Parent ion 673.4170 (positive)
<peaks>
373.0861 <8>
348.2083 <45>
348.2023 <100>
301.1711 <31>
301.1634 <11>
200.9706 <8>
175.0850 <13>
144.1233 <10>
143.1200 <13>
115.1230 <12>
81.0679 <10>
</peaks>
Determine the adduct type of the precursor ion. [2M+Na]+. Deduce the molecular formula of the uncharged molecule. C20H27N3O. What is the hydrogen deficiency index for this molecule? 9. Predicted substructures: amide, benzene ring, piperidine, pyrazole. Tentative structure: Cc1nn(C)c(C)c1CC(=O)N1CCCCC1Cc1ccccc1. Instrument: Bruker timsTOF Pro 2. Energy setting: 20/40/60 eV combined. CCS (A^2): 249.4.
